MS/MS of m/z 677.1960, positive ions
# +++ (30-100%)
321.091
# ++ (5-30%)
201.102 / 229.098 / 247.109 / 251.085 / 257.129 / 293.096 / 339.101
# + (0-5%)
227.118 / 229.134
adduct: [2M+H]+
formula: C15H18N2O5S
groups: carboxylic acid, amide, aniline nitrogen, sulfonamide, benzene ring
smiles: OC(=O)C1CC1C(=O)Nc1ccc(C)c(N2CCCS2(=O)=O)c1
instrument: Bruker timsTOF Pro 2
collision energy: 40 eV
ccs: 234.1
